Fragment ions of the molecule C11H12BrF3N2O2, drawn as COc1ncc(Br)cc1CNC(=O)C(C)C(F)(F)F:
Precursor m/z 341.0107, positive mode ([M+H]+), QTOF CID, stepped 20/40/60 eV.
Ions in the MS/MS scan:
	341.0114|1.000 "C11H13BrF3N2O2+"
	199.9712|0.549
	171.9761|0.166 "C6H7BrN+"
	169.9606|0.838
	91.0422|0.220 "C6H5N+"
	90.0345|0.149
Ion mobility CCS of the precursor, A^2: 160.7
